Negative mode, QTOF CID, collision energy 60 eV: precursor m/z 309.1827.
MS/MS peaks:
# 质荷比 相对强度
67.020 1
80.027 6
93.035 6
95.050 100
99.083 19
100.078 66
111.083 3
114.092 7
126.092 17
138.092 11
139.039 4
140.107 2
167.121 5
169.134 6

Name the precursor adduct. [M-H]-. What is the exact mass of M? 310.1893. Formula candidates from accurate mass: C16H26N2O4 (+2.3 ppm), C19H25F3 (-2.8 ppm), C14H28F2N2OS (+3.0 ppm), C15H31ClO4 (-3.6 ppm), C16H29ClF2O (+8.0 ppm); 21 CHNOPSFCl formulas within 10 ppm. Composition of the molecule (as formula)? C16H26N2O4. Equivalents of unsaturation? 5. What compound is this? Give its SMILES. CC(C)(C)C(=O)N1CCN(C(=O)CC2(CC(=O)O)CC2)CC1. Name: 2-(1-{2-[4-(2,2-dimethylpropanoyl)piperazin-1-yl]-2-oxoethyl}cyclopropyl)acetic acid.
